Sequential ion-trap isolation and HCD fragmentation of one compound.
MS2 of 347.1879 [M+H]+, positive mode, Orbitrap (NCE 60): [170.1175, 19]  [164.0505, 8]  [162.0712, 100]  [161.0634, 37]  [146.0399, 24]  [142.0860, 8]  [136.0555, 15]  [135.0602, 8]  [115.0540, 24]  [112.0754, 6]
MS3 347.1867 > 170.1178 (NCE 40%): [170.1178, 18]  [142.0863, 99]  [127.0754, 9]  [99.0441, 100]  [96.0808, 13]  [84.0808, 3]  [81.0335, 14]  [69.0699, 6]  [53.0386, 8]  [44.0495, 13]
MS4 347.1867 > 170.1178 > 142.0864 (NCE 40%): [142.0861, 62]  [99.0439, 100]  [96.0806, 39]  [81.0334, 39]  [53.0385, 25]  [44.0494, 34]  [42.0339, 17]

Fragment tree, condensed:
C18H24FN4O2+ -(C9H8FN3)-> C9H16NO2+ -(C2H4)-> C7H12NO2+
Formula: C18H23FN4O2
Name: ETHYL 1-{[1-(4-FLUOROPHENYL)-5-METHYL-1H-1,2,3-TRIAZOL-4-YL]METHYL}PIPERIDINE-4-CARBOXYLATE
Smiles: CCOC(=O)C1CCN(Cc2nnn(-c3ccc(F)cc3)c2C)CC1
